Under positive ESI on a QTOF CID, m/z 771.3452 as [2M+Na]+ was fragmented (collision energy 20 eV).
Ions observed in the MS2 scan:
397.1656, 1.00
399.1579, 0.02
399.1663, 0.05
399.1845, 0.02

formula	C19H26N4O2S
precursor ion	C38H52N8NaO4S2+
